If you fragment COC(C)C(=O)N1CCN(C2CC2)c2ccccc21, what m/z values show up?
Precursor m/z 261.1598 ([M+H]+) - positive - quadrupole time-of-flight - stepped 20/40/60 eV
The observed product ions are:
**major [above 30% of base peak]** 133.0761, 173.1076, 175.1234, 201.1388, 229.1337
**moderate [5-30%]** 130.0651, 131.0726, 132.0684, 144.0799, 159.0919, 171.0919
